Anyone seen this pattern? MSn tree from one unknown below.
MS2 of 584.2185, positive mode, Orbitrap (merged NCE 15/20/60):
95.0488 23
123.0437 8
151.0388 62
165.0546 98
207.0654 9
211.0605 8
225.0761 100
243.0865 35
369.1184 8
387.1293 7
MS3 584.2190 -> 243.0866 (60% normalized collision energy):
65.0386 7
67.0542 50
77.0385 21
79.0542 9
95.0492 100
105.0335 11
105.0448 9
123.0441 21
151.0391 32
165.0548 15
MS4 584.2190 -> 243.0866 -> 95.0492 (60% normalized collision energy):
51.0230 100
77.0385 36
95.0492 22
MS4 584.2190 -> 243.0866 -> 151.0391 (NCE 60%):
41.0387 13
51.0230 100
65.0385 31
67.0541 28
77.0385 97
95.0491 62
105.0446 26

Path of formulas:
C23H38NO16+ -(C12H23NO10)-> C11H15O6+ -(C5H8O5)-> C6H7O+
C23H38NO16+ -(C12H23NO10)-> C11H15O6+ -(C3H8O3)-> C8H7O3+
{"adduct": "[M+NH4]+", "formula": "C23H34O16", "class": "Prenol lipids / Terpene glycosides", "np_class": "Terpenoids / Monoterpenoids", "smiles": "CC=C1C(OC2OC(CO)C(O)C(O)C2O)OC=C(C(=O)OC)C1CC(=O)OC1OC(CO)C(O)C(O)C1O", "name": "Methyl glucooleoside"}
